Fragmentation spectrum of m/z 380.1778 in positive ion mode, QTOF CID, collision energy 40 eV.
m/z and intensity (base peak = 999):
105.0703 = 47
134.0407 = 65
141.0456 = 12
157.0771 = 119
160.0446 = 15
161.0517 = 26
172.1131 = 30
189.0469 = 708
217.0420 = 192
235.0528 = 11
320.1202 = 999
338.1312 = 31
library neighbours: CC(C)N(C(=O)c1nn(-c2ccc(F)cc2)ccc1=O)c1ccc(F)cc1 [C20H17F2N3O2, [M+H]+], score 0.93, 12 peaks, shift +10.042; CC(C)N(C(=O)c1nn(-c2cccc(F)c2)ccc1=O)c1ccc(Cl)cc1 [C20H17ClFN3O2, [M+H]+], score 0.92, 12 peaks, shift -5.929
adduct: [M+H]+
candidate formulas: C19H23F2N3O3 (-0.6 ppm), C16H30ClN3O3S (+2.3 ppm), C22H22FN3O2 (+2.4 ppm), C25H21N3O (+5.4 ppm); 77 CHNOPSFCl formulas within 10 ppm
formula: C22H22FN3O2
fragments: 338.1312 C19H17FN3O2+; 320.1202 C19H15FN3O+; 217.0420 C11H6FN2O2+; 189.0469 C10H6FN2O+; 105.0703 C8H9+
smiles: CCc1ccc(N(C(=O)c2nn(-c3ccc(F)cc3)ccc2=O)C(C)C)cc1
